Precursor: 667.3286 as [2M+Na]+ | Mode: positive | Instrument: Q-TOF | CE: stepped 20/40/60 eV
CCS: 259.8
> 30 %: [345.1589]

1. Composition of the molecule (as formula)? C17H23FN2O3
